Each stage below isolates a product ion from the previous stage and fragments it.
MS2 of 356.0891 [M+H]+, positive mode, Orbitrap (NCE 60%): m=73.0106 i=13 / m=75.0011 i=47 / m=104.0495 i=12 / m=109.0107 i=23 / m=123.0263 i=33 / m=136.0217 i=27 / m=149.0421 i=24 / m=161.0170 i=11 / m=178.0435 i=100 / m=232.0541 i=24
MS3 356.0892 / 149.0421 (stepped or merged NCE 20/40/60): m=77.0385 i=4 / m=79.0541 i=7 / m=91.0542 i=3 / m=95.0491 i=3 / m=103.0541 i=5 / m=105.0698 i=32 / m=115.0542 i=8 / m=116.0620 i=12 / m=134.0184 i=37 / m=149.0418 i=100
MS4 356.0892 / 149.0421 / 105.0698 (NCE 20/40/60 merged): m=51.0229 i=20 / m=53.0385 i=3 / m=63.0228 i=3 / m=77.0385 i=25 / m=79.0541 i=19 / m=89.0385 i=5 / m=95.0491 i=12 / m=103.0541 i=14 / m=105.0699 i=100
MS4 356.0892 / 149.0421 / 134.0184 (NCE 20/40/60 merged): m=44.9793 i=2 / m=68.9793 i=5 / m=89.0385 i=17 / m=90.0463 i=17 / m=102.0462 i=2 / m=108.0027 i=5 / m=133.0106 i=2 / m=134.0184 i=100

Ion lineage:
C18H18N3OS2+, minus C9H9N3OS gives C9H9S+, minus CS gives C8H9+
C18H18N3OS2+, minus C9H9N3OS gives C9H9S+, minus CH3 gives C8H6S+
FORMULA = C18H17N3OS2
SMILES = CCC(Sc1ccccc1)C(=O)Nc1nnc(-c2ccccc2)s1
